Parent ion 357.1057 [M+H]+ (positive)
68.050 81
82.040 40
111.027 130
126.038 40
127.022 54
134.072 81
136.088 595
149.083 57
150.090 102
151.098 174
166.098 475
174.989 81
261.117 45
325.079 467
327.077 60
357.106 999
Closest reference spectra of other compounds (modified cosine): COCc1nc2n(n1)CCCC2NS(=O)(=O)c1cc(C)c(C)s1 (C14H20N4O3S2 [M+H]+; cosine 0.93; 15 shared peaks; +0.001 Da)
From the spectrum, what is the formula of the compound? C14H20N4O3S2
Anyone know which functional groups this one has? methoxy, sulfonamide, thiophene
Compound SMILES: O(C)Cc1nc2n(n1)CCCC2NS(=O)(=O)c1cc(C)sc1C
Instrument: Bruker timsTOF Pro 2
CE: 20/40/60 eV combined
Collision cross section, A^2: 181.4
